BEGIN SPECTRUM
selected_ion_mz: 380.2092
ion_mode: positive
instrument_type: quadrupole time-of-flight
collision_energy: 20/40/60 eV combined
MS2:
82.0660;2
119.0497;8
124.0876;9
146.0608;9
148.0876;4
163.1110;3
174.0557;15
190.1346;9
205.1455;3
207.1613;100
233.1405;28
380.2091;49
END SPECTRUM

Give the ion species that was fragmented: [M+H]+. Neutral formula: C21H25N5O2. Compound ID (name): 5-methoxy-2-(4-{5H,6H,7H,8H-[1,2,4]triazolo[4,3-a]pyridin-3-yl}piperidine-1-carbonyl)-1H-indole. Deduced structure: COc1ccc2[nH]c(C(=O)N3CCC(c4nnc5n4CCCC5)CC3)cc2c1.
